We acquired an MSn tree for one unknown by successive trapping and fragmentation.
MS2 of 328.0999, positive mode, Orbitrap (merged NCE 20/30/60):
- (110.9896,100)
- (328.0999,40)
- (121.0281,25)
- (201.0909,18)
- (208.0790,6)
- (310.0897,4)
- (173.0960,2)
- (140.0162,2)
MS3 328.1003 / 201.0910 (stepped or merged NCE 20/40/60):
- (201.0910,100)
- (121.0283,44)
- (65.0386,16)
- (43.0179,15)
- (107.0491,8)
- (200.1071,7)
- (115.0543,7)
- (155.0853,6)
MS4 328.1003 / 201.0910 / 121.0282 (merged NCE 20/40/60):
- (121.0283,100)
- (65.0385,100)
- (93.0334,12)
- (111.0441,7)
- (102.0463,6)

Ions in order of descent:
C18H18NO3S+, minus C5H5NOS gives C13H13O2+, minus C6H8 gives C7H5O2+
adduct	[M+H]+
formula	C18H17NO3S
smiles	O=C1CC2(CCN(C(=O)c3cccs3)CC2)Oc2ccccc21
